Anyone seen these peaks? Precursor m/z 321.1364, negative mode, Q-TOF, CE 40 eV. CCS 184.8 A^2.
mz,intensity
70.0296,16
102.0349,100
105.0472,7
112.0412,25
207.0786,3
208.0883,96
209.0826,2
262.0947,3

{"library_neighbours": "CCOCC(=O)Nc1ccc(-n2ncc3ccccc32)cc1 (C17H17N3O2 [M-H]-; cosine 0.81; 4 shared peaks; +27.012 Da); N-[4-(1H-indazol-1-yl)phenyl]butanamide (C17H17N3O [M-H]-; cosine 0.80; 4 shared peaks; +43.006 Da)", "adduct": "[M-H]-", "candidate_formulas": "C12H23ClF4N2O (+0.5 ppm), C18H18N4O2 (+2.2 ppm), C15H22N4O2S (-8.3 ppm), C15H28ClO3P (-8.6 ppm), C12H23ClN4O4 (+9.0 ppm); 39 CHNOPSFCl formulas within 10 ppm", "formula": "C18H18N4O2", "fragments": "208.0883 C13H10N3-, 112.0412 C5H6NO2-, 102.0349 C7H4N-", "smiles": "NC(=O)CCCC(=O)Nc1ccc(-n2ncc3ccccc32)cc1", "name": "N'-[4-(1H-indazol-1-yl)phenyl]pentanediamide"}
